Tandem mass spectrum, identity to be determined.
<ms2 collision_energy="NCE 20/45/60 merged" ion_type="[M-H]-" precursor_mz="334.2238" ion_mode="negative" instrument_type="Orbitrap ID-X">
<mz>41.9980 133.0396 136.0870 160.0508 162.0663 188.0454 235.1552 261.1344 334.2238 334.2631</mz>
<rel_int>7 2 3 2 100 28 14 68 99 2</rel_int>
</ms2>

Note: [M-H]- assumed; M = 334.2238 + 1.0073 = 335.2311 Da.
6 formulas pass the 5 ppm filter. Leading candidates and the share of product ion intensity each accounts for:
C12H30ClN9 -0.6 ppm, 82%
C16H33NO6 +0.9 ppm, 3%
C17H37NOS2 -1.7 ppm, 40%
C17H29N5O2 -3.1 ppm, 87%
C15H28F3N5 +4.2 ppm, 7%
Fragment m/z 41.9980 (CNO-) is derivable from C17H29N5O2 only; C12H30ClN9 lacks the atoms for it.
Fragments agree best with C17H29N5O2, which has 6 rings plus double bonds and a -3.1 ppm error.
Consistent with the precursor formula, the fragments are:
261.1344 C13H17N4O2-, loss of diethylamine (C4H11N)
235.1552 C12H19N4O-, loss of C5H9NO
188.0454 C9H6N3O2-, loss of C8H22N2
162.0663 C8H8N3O-, loss of C9H20N2O
41.9980 CNO-, loss of C16H28N4O; cyanate
Final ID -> CCN(CC)C(=O)Nc1cc(NC(=O)N(CC)CC)c(C)nc1C | C17H29N5O2
